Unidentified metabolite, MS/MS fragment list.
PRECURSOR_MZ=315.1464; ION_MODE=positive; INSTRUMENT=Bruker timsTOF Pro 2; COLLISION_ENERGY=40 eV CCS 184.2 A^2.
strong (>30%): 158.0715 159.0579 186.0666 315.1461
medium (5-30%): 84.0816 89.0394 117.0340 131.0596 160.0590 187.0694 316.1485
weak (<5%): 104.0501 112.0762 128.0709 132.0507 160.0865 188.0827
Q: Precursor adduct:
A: [M+H]+
Q: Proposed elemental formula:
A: C16H18N4O3
Q: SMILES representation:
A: c1cc(C(=O)N2CCCC(C(=O)O)C2)c(C)cc1-n1cncn1
